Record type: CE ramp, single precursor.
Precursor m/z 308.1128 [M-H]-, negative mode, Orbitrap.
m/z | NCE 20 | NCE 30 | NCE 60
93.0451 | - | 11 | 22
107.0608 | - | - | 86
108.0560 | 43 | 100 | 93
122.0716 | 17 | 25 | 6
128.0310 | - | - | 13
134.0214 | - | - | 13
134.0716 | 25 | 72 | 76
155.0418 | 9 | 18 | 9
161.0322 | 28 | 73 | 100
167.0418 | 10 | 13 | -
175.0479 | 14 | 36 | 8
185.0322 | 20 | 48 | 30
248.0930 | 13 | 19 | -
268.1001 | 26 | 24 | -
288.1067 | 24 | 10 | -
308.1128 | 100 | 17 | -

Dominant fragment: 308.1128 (C14H13F3N5-) at low energy, 161.0322 (C6H4F3N2-) at high energy.
fragments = 288.1067 C14H12F2N5-; 268.1001 C14H11FN5-; 248.0930 C14H10N5-; 185.0322 C8H4F3N2-; 175.0479 C7H6F3N2-; 167.0418 C8H5F2N2-; 161.0322 C6H4F3N2-; 155.0418 C7H5F2N2-
formula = C14H14F3N5
smiles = Cc1cc(NC2CN(c3cc(C(F)(F)F)ccn3)C2)ncn1
